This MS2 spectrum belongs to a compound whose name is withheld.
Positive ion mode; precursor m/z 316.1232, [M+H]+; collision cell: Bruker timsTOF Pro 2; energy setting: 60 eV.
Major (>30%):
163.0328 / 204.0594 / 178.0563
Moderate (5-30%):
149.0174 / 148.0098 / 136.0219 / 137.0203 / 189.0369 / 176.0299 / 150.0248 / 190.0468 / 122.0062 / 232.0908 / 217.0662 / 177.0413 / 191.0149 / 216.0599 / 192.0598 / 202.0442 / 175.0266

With [M+H]+ as the ion type, we get M = 316.1232 - 1.0073 = 315.1159.
How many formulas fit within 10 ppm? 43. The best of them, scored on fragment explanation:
C10H20F2N3O4P -0.1 ppm, 76%
C15H17N5OS +1.7 ppm, 90%
C12H18FN5O2S -1.9 ppm, 89%
C13H22N3O2PS -3.5 ppm, 87%
The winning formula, C15H17N5OS, shows a +1.7 ppm deviation and RDBE 10.
Annotated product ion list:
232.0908 C12H14N3S+, loss of C3H4N2O
204.0594 C10H10N3S+, loss of C5H8N2O
176.0299 C8H6N3S+, loss of C7H12N2O
163.0328 C8H7N2S+, loss of C7H11N3O
150.0248 C7H6N2S+, loss of C8H12N3O
149.0174 C7H5N2S+, loss of C8H13N3O
148.0098 C7H4N2S+, loss of C8H14N3O
Structure: CCc1cc2c(N3CCCC3c3nc(C)no3)ncnc2s1 (C15H17N5OS).
